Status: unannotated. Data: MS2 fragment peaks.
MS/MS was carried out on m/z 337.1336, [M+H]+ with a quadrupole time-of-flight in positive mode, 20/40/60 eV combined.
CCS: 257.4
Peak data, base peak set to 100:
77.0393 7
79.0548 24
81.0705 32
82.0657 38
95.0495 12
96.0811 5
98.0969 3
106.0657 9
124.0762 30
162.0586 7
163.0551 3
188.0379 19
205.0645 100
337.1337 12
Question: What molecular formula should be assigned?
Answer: C15H20N4O3S
Question: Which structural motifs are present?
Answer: aniline nitrogen; sulfonamide; benzene ring; piperidine
Question: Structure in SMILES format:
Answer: C1CN(c2nc(-c3ccc(C)cc3)no2)CCC1CS(N)(=O)=O
